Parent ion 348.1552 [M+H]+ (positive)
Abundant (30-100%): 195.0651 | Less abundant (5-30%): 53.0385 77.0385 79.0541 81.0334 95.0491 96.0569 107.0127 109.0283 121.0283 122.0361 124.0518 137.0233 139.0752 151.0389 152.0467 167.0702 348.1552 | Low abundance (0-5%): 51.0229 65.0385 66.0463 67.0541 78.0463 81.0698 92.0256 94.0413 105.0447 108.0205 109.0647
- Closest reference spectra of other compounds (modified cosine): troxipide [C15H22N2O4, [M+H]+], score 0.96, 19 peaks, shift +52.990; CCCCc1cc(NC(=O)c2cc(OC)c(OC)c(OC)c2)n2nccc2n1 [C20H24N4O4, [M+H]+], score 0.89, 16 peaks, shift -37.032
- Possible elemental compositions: C17H21N3O5 (-0.6 ppm), C12H22ClN7O3 (+1.9 ppm), C8H23F2N9S2 (-1.9 ppm), C17H27ClFNOS (-1.9 ppm), C10H27ClN5O4P (-2.9 ppm); 28 CHNOPSFCl formulas within 5 ppm
- Write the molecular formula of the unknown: C17H21N3O5
- Label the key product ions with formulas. 195.0651 C10H11O4+, 167.0702 C9H11O3+, 152.0467 C8H8O3+, 139.0752 C8H11O2+, 124.0518 C7H8O2+, 122.0361 C7H6O2+, 121.0283 C7H5O2+, 77.0385 C6H5+
- Hallmark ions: 77.0385 = phenyl
- How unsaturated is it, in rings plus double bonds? 9
- Putative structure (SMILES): COc1cc(C(=O)NCc2nc(=O)c(C)c(C)[nH]2)cc(OC)c1OC
- Which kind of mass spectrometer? Orbitrap ID-X, MSn scans merged into one pseudo-MS2
- Collision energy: merged NCE 20/30/40/60
